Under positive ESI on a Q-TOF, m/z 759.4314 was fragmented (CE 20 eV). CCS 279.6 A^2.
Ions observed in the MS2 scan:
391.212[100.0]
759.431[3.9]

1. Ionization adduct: [2M+Na]+
2. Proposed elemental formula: C21H28N4O2
